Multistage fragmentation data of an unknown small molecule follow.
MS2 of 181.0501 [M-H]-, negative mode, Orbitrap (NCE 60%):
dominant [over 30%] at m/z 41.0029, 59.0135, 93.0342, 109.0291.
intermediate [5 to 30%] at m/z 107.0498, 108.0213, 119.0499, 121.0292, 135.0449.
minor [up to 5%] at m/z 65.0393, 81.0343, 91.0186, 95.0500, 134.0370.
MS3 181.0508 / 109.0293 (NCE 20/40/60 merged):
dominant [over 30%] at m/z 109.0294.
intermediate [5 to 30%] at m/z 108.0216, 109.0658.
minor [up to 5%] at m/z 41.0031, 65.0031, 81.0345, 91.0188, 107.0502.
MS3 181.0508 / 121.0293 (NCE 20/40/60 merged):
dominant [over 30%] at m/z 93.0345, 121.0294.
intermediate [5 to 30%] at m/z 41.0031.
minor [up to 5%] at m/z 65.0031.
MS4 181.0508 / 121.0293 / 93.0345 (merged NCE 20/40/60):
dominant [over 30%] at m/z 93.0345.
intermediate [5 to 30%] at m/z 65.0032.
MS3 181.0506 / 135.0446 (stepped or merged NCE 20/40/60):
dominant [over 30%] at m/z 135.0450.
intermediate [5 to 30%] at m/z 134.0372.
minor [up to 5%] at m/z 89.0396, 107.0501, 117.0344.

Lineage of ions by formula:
C9H9O4-, minus C3H4O2 gives C6H5O2-
C9H9O4-, minus C2H4O2 gives C7H5O2-, minus CO gives C6H5O-
C9H9O4-, minus CH2O2 gives C8H7O2-
Question: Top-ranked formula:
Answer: C9H10O4
Question: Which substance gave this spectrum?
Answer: Dihydrocaffeic acid
Question: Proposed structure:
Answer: O=C(O)CCc1ccc(O)c(O)c1
